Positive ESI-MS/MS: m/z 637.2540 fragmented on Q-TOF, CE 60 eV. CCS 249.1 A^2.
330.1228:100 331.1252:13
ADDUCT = [2M+Na]+
FORMULA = C18H17N3O2
